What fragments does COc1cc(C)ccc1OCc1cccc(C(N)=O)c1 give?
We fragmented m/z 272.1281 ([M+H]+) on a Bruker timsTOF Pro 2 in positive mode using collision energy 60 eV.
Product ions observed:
m/z	Relative %
77.0388	100
78.0341	11
79.0546	81
91.0550	48
106.0659	35
107.0500	49
108.0576	73
134.0609	11
136.0528	23
151.0761	10
152.0626	19
165.0700	20
Collision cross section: 169.9
